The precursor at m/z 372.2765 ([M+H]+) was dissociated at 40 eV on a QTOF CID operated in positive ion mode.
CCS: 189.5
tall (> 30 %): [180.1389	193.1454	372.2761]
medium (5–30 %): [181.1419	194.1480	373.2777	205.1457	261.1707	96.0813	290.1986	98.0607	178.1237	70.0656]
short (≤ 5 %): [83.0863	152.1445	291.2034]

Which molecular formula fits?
C21H33N5O
Structure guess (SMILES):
C1C(C(=O)N2CCC(c3nncn3C3CC3)CC2)CCN1C1CCCCC1
